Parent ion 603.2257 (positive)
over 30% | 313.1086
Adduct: [2M+Na]+
Neutral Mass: 290.1179
Formula: C14H15FN4O2
Instrument: Bruker timsTOF Pro 2
Collision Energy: 20 eV
Ccs: 249.8
